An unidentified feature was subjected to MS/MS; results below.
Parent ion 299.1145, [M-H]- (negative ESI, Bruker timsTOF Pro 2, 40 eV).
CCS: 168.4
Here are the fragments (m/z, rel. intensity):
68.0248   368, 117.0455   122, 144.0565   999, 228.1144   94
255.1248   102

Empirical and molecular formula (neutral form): C15H16N4O3. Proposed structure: O=C(O)C1CCCN(C(=O)c2cccc(-n3cncn3)c2)C1.
